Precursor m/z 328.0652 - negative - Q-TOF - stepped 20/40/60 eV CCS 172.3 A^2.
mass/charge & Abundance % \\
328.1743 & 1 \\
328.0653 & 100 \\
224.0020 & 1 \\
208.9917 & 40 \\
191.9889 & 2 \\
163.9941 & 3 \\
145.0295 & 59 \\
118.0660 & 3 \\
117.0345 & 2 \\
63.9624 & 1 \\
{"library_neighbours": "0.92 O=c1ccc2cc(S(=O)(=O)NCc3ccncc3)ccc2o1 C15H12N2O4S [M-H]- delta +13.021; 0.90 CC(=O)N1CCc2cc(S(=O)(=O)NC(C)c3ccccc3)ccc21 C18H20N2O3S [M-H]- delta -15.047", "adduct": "[M-H]-", "neutral_mass": "329.0722", "formula": "C17H15NO4S", "fragments": "208.9917 C9H5O4S-, 145.0295 C9H5O2-", "smiles": "CC(NS(=O)(=O)c1ccc2oc(=O)ccc2c1)c1ccccc1"}
